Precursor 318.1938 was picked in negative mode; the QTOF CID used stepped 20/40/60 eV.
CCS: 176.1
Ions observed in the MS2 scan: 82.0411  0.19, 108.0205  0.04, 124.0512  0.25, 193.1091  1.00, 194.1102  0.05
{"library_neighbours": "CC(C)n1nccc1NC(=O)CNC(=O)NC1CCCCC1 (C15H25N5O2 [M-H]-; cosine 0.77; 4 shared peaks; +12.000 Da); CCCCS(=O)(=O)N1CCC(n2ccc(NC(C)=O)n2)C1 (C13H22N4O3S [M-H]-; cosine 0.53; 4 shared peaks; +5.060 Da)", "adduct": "[M-H]-", "neutral_mass": "319.2008", "formula": "C16H25N5O2", "precursor_ion": "C16H24N5O2-", "fragments": "193.1091 C9H13N4O-; 124.0512 C5H6N3O-; 82.0411 C3H4N3-", "smiles": "CC(=O)Nc1ccn(C2CCN(C(=O)NC3CCCC3C)C2)n1", "name": "3-(3-acetamido-1H-pyrazol-1-yl)-N-(2-methylcyclopentyl)pyrrolidine-1-carboxamide"}
